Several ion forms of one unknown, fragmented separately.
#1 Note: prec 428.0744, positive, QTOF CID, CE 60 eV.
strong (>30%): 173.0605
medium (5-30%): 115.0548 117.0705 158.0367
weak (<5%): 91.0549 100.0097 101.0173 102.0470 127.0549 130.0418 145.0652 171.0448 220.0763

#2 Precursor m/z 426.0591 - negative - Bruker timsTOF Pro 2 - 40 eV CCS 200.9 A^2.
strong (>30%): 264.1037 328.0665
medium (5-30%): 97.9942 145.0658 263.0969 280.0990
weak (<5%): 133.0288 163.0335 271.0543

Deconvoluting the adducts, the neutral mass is 427.0671 from 428.0744 as [M+H]+, 427.0664 from 426.0591 as [M-H]-.
Neutral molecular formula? C20H17N3O4S2. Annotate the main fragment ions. from the [M-H]- precursor, 328.0665 C17H14NO4S-, 264.1037 C17H14NO2-, 263.0969 C17H13NO2-, 145.0658 C10H9O-, 97.9942 C3H2N2S-. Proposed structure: CCc1oc2ccccc2c1C(=O)Nc1ccc(S(=O)(=O)Nc2nccs2)cc1.
